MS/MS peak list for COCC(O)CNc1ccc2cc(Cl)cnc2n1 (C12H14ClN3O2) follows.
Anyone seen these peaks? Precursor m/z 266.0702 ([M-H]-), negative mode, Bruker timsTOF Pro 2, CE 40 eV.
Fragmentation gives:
129.0455 100 C8H5N2-
156.0568 39 C9H6N3-
192.0334 38 C9H7ClN3-
178.0173 25 C8H5ClN3-
177.0215 5 C9H6ClN2-
163.0078 5 C8H4ClN2-
151.0074 3
165.0225 2 C8H6ClN2-
CCS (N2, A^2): 160.2
